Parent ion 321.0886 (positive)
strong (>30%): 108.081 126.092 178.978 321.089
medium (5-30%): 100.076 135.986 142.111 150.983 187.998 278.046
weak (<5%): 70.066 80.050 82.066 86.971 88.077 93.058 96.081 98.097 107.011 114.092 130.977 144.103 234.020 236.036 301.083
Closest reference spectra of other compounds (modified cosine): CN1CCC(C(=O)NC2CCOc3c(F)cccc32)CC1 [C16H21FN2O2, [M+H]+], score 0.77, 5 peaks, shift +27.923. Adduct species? [M+H]+. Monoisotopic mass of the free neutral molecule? 320.0806. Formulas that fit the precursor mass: C15H13FN2O5 (+1.5 ppm), C13H15F3N2O2S (+2.2 ppm), C11H22Cl2O6 (+6.2 ppm); 81 CHNOPSFCl formulas within 10 ppm. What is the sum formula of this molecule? C13H15F3N2O2S. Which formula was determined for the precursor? C13H16F3N2O2S+. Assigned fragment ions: 278.046 C11H11F3NO2S+, 178.978 C6H2F3OS+, 150.983 C5H2F3S+, 142.111 C7H14N2O+, 126.092 C7H12NO+, 100.076 C5H10NO+, 93.058 C6H7N+, 70.066 C4H8N+. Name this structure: 1-{1-[4-(trifluoromethyl)thiophene-3-carbonyl]azetidin-3-yl}pyrrolidin-3-ol. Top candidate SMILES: O=C(c1cscc1C(F)(F)F)N1CC(N2CCC(O)C2)C1. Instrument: Bruker timsTOF Pro 2. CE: stepped 20/40/60 eV. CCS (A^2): 166.2.
